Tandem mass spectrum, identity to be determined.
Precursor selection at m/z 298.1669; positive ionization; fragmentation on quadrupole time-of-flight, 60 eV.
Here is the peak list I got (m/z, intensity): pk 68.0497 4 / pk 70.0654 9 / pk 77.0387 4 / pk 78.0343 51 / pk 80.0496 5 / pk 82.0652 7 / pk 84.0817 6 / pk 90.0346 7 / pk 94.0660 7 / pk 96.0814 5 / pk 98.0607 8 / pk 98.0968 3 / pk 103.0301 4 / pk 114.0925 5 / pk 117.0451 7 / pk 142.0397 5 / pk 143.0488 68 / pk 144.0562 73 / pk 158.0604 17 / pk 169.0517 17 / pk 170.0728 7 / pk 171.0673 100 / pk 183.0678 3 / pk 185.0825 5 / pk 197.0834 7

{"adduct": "[M+H]+", "formula": "C16H19N5O", "smiles": "N#Cc1c(NCC2CN(C3CC3)CCO2)nc2ccccn12"}
